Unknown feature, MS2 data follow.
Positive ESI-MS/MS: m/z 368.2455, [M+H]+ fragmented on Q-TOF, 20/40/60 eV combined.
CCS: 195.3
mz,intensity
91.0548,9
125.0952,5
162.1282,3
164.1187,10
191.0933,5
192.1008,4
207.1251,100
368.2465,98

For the [M+H]+ case the neutral comes to 368.2455 - 1.0073 = 367.2382 Da.
Of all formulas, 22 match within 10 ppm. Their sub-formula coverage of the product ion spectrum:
C18H30FN5O2 -0.4 ppm, 100%
C21H29N5O +2.8 ppm, 100%
C18H33N5OS -6.4 ppm, 100%
Coverage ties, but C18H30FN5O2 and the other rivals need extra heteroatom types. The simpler C21H29N5O is right (+2.8 ppm; RDBE 10).
Going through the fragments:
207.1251 C10H15N4O+, loss of C11H15N
192.1008 C9H12N4O+, loss of C12H18N
191.0933 C9H11N4O+, loss of C12H19N
164.1187 C9H14N3+, loss of C12H16N2O
91.0548 C7H7+, loss of C14H23N5O
Fragmentation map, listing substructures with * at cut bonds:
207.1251 *C(=O)NC1CCc2nnc(C(C)C)n2C1
164.1187 *C1CCc2nnc(C(C)C)n2C1
The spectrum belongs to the C21H29N5O compound CCC1(c2ccccc2)CN(C(=O)NC2CCc3nnc(C(C)C)n3C2)C1.
Stereochemistry: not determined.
